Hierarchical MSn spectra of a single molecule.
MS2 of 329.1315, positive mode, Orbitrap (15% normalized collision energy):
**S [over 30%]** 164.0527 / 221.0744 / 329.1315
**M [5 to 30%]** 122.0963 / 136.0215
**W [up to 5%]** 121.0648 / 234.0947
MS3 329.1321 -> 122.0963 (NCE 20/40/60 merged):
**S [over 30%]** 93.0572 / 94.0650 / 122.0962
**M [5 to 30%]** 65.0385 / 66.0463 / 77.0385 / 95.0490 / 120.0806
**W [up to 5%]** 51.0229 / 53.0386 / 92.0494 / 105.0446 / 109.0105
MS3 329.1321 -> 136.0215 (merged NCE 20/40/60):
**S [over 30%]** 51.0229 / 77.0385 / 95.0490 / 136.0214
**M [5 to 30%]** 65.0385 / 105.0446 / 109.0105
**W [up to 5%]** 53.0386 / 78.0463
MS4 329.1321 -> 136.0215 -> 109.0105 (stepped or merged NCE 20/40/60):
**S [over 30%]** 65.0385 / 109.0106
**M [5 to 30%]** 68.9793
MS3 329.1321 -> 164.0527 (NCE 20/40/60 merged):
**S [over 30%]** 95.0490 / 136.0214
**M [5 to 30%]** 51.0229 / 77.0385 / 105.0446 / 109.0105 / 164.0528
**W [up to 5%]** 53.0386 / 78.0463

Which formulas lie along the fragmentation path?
C18H21N2O2S+ -(C10H9NO2S)-> C8H12N+
C18H21N2O2S+ -(C11H15NO2)-> C7H6NS+ -(CHN)-> C6H5S+
C18H21N2O2S+ -(C9H11NO2)-> C9H10NS+
1. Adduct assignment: [M+H]+
2. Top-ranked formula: C18H20N2O2S
3. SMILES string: CCN(C(=S)NC(=O)COc1ccc(C)cc1)c1ccccc1
